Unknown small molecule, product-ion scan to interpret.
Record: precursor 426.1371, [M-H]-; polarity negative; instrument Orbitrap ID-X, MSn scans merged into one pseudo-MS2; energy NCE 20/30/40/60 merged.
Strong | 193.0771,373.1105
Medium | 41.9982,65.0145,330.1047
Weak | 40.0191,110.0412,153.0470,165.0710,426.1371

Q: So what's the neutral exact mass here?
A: 427.1445
Q: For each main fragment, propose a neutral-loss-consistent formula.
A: 373.1105 C21H14FN4O2-; 330.1047 C20H13FN3O-; 193.0771 C13H9N2-; 110.0412 C6H5FN-; 41.9982 CNO-; 40.0191 C2H2N-
Q: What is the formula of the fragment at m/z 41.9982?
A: CNO-
Q: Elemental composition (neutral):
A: C24H18FN5O2
Q: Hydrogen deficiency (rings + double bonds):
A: 18
Q: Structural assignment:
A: N#CCCn1cc(C(=O)Nc2ccc(F)c(C(N)=O)c2)c(-c2cccc3ccccc23)n1
